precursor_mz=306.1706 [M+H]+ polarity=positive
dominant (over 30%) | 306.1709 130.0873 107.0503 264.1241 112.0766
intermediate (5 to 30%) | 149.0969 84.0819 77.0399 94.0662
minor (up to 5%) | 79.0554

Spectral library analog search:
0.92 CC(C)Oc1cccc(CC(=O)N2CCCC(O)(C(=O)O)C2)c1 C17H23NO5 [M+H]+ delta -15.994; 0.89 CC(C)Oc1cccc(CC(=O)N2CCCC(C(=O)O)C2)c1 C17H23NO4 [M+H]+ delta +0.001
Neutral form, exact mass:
305.1627
Formula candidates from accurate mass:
C17H23NO4 (+2.0 ppm), C15H28FNS2 (-4.6 ppm), C15H20FN5O (-6.1 ppm), C7H22ClF2N9 (-7.1 ppm); 18 CHNOPSFCl formulas within 10 ppm
Chemical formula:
C17H23NO4
Telltale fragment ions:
84.0819 = tetrahydropyridinium (piperidine type), 77.0399 = phenyl
Proposed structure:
CC(C)Oc1cccc(CC(=O)N2CCC(C(=O)O)CC2)c1
What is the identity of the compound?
1-{2-[3-(propan-2-yloxy)phenyl]acetyl}piperidine-4-carboxylic acid
MS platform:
Bruker timsTOF Pro 2
Collision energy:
20/40/60 eV combined
CCS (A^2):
179.7
